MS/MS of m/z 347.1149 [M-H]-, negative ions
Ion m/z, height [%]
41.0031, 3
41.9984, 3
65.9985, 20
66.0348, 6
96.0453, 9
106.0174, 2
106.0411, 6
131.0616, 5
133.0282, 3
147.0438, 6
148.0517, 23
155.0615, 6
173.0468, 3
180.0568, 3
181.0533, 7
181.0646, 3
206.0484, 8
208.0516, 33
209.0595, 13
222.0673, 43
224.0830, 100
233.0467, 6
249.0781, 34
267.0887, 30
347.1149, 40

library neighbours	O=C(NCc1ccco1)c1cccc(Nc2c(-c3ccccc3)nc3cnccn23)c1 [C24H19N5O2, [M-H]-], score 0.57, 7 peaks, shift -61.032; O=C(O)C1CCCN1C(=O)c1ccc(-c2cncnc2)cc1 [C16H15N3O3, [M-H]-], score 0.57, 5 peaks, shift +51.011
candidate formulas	C19H16N4O3 (-0.2 ppm), C12H26Cl2N2O5 (+0.9 ppm), C11H18ClFN8O2 (-1.0 ppm), C14H16F4N4O2 (+3.6 ppm); 45 CHNOPSFCl formulas within 5 ppm
formula	C19H16N4O3
fragments	267.0887 C14H11N4O2-, 249.0781 C14H9N4O-, 224.0830 C13H10N3O-, 222.0673 C13H8N3O-, 208.0516 C12H6N3O-
rdbe	14
smiles	Cc1nn(-c2ccccc2)c2[nH]cc(C(=O)NCc3ccco3)c(=O)c12
instrument	Orbitrap ID-X, MSn scans merged into one pseudo-MS2
collision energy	stepped or merged NCE 20/40/60
